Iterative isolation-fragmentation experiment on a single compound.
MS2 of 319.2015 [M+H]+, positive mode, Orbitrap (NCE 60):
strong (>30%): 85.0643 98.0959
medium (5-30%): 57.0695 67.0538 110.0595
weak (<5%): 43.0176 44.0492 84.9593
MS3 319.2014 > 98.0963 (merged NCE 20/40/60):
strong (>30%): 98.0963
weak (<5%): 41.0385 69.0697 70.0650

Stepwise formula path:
C18H27N2O3+ -(C12H15NO3)-> C6H12N+
Formula	C18H26N2O3
Smiles	Cc1cnccc1OCC1CCN(C(=O)C2CCCCO2)CC1
